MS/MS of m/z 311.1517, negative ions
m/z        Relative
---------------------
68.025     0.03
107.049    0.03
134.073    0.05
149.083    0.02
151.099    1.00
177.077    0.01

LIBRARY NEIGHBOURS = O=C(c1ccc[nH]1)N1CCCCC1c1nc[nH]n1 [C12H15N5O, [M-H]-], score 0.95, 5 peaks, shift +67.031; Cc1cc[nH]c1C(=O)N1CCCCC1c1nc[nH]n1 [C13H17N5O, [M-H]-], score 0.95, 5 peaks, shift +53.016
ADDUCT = [M-H]-
NEUTRAL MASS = 312.1586
CANDIDATE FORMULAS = C8H22FN8O2P (+0.8 ppm), C17H20N4O2 (+1.1 ppm), C14H24ClF3N2 (+3.1 ppm), C14H24N4O2S (-9.7 ppm); 31 CHNOPSFCl formulas within 10 ppm
FORMULA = C17H20N4O2
FRAGMENTS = 151.099 C7H11N4-, 134.073 C7H8N3-, 68.025 C2H2N3-
SMILES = O=C(C1OCCc2ccccc21)N1CCCCC1c1nc[nH]n1
INSTRUMENT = Bruker timsTOF Pro 2
COLLISION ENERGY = 40 eV
CCS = 175.8
